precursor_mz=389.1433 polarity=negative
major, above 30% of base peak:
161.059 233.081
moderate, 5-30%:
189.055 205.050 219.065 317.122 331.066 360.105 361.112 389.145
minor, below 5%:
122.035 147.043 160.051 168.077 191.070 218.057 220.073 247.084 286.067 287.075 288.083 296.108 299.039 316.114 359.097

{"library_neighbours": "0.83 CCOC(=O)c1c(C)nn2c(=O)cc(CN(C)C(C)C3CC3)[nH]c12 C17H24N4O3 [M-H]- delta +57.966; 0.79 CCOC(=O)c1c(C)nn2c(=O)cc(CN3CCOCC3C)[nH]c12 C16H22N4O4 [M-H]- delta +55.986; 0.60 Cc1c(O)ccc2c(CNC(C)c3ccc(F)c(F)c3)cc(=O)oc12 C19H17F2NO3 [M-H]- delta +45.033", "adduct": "[M-H]-", "neutral_mass": "390.1503", "formula": "C19H20F2N4O3", "smiles": "CCOC(=O)c1c(C)nn2c(=O)cc(CN(CC)c3ccc(F)c(F)c3)[nH]c12", "instrument": "Bruker timsTOF Pro 2", "collision_energy": "40 eV", "ccs": "191.3"}
